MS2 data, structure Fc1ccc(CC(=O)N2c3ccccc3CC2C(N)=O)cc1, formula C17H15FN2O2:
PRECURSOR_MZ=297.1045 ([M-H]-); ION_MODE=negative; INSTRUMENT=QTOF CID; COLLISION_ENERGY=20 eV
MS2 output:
161.072 100.0% C9H9N2O-,
135.025 75.3% C8H4FO-,
297.105 9.7% C17H14FN2O2-,
143.061 6.8% C9H7N2-,
116.051 5.1% C8H6N-
